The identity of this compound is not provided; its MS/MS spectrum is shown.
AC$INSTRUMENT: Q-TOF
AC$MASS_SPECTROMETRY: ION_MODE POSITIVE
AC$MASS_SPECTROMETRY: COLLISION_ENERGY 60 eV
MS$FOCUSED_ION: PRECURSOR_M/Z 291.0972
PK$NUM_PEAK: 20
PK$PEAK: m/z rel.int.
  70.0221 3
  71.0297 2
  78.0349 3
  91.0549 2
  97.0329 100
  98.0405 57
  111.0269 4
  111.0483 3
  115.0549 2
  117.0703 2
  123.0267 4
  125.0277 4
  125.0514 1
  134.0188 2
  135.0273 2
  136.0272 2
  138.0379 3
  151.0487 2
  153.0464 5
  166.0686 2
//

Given [M+H]+, one obtains M = 291.0972 - 1.0073 = 290.0899 Da.
The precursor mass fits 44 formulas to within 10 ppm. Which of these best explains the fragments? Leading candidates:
C12H16F2N2O2S -0.5 ppm, 100%
C15H15FN2OS +3.5 ppm, 98%
C12H13F3N2O3 +7.2 ppm, 100%
Fragments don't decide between C15H15FN2OS and C12H13F3N2O3 here. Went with C15H15FN2OS (+3.5 ppm, RDBE 9).
Which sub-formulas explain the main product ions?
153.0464 C7H6FN2O+, loss of C8H10S
125.0277 C6H4FNO+, loss of C9H12NS
123.0267 C7H7S+, loss of C8H9FN2O
98.0405 C5H5FN+, loss of C10H11NOS
97.0329 C5H4FN+, loss of C10H12NOS
Which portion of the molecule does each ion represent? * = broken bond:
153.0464 *CN(*)C(=O)c1ccncc1F
125.0277 *C(=O)c1ccncc1F
123.0267 *c1sccc1C(*)CC
98.0405 *c1ccncc1F
Spectrum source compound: CCC1c2ccsc2CCN1C(=O)c1ccncc1F, C15H15FN2OS.
